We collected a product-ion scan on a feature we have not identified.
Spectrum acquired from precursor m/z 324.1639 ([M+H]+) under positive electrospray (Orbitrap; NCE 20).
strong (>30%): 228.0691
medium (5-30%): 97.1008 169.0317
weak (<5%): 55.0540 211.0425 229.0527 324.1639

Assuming [M+H]+, what neutral mass results? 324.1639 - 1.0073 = 323.1566 Da.
Of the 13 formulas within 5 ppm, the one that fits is C17H25NO3S (+3.4 ppm, RDBE 6).
The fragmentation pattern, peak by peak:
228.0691 C10H14NO3S+, loss of C7H12
211.0425 C10H11O3S+, loss of C7H15N
169.0317 C8H9O2S+, loss of C9H17NO
97.1008 C7H13+, loss of C10H13NO3S
55.0540 C4H7+, loss of C13H19NO3S
These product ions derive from N(C(=O)CS(=O)(=O)c1ccc(C)c(C)c1)C1CCCCCC1, molecular formula C17H25NO3S.
